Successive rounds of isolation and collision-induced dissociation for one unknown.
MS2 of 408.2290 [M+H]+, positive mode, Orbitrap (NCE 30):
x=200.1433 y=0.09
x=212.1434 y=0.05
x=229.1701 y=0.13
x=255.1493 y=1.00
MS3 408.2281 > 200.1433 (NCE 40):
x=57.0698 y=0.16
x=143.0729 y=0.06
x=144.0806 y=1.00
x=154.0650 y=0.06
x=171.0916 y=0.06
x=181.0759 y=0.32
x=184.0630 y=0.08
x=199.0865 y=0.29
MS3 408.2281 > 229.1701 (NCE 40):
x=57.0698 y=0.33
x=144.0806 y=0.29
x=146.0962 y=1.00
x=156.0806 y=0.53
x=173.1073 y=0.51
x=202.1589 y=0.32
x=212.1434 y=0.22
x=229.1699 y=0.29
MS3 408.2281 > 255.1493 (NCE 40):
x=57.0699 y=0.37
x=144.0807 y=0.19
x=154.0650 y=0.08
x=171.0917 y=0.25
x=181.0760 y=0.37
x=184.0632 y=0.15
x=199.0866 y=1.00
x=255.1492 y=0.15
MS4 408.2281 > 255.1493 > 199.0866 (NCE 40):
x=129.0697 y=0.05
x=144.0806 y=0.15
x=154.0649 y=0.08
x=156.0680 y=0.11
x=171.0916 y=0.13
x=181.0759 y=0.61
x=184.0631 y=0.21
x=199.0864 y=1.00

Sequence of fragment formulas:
C24H30N3O3+ -(C10H12N2O3)-> C14H18N+
C24H30N3O3+ -(C9H9NO3)-> C15H21N2+
C24H30N3O3+ -(C8H11NO2)-> C16H19N2O+ -(C4H8)-> C12H11N2O+
Chemical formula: C24H29N3O3
Inferred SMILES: COc1ccc(OC)c(NC(=O)N2CCc3cn(CC(C)C)c4cccc(c34)C2)c1
